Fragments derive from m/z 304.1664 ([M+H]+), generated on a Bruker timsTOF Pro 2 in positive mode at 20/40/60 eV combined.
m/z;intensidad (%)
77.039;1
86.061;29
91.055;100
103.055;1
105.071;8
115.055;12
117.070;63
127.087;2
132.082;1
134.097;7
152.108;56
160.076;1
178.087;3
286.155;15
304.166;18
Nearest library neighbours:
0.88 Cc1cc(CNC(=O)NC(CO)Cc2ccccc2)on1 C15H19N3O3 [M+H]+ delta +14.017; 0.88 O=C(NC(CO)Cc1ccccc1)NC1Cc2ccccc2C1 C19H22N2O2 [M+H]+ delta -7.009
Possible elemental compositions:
C13H22FN3O4 (-1.0 ppm), C16H21N3O3 (+2.7 ppm), C14H18FN7 (-5.4 ppm); 20 CHNOPSFCl formulas within 10 ppm
Provide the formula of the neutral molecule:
C16H21N3O3
Determine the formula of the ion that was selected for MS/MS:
C16H22N3O3+
Top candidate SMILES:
CCc1onc(C)c1NC(=O)NC(CO)Cc1ccccc1
